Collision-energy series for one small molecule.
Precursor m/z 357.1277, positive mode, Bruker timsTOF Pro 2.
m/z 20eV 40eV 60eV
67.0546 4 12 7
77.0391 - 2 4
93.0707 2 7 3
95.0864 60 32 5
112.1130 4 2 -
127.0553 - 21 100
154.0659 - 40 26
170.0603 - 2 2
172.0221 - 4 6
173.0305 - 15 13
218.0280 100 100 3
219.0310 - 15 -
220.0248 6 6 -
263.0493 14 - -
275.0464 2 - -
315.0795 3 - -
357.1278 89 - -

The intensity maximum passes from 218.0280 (C11H8NO2S+) at low energy to 127.0553 (C10H7+) at high energy.
{"adduct": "[M+H]+", "fragments": "263.0493 C12H11N2O3S+; 218.0280 C11H8NO2S+; 173.0305 C10H7NS+; 154.0659 C11H8N+; 127.0553 C10H7+; 95.0864 C7H11+; 67.0546 C5H7+", "formula": "C19H20N2O3S", "smiles": "O=C(CN1c2cccc3cccc(c23)S1(=O)=O)NC(C1CC1)C1CC1"}
